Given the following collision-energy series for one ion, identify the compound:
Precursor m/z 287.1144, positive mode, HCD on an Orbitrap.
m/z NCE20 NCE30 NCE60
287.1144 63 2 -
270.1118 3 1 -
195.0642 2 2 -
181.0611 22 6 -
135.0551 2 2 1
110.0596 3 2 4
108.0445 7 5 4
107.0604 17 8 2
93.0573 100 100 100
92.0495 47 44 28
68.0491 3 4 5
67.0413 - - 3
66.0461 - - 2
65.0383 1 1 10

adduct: [M+H]+
fragments: 107.0604 C6H7N2+; 93.0573 C6H7N+; 92.0495 C6H6N+
formula: C14H14N4O3
smiles: c1c(C(=O)NOCc2cccnc2)nc(C2CC2)[nH]c1=O
